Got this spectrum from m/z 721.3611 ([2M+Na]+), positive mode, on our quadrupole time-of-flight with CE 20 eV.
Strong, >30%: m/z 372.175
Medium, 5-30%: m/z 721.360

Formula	C20H25F2NO2
